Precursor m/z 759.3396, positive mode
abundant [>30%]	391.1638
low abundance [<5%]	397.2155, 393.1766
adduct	[2M+Na]+
neutral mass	368.1736
formula	C21H24N2O4
instrument	Bruker timsTOF Pro 2
collision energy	20 eV
ccs	270.7
